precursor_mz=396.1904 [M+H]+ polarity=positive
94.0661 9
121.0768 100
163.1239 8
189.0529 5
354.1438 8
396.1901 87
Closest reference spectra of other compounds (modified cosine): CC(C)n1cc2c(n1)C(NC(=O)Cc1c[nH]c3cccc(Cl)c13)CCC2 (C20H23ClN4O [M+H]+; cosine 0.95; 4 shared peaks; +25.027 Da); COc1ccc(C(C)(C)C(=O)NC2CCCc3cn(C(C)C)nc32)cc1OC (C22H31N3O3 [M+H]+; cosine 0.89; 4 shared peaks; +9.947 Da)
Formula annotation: C20H24F3N3O2
What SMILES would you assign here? CC(C)n1ncc2c1C(NC(=O)Cc1cccc(OCC(F)(F)F)c1)CCC2
Which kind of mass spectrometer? Bruker timsTOF Pro 2
Which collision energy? 20/40/60 eV combined
Collision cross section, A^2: 186.1
